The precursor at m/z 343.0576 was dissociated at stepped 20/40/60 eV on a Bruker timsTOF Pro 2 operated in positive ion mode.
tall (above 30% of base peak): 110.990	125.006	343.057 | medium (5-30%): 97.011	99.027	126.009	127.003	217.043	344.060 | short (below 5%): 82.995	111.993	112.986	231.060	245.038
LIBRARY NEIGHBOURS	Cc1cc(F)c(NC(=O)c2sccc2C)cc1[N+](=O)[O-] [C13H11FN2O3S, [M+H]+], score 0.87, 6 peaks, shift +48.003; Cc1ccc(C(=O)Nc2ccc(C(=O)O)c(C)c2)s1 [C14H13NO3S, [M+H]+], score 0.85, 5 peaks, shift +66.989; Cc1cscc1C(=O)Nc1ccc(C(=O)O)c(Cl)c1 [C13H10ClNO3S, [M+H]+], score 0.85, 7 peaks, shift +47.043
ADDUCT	[M+H]+
FORMULA	C17H14N2O2S2
SMILES	Cc1ccsc1C(=O)Nc1ccc(NC(=O)c2cccs2)cc1
NAME	3-methyl-N-[4-(thiophene-2-amido)phenyl]thiophene-2-carboxamide
